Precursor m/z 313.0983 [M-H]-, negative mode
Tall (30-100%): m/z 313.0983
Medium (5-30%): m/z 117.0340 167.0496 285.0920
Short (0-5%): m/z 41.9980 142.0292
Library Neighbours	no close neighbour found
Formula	C20H14N2O2
Precursor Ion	C20H13N2O2-
Fragments	142.0292 C9H4NO-; 117.0340 C8H5O-
Diagnostic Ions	41.9980 = cyanate
Smiles	c1cccc2c(C=NNC(=O)c3cc4ccccc4o3)cccc12
Instrument	Orbitrap ID-X
Collision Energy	NCE 20
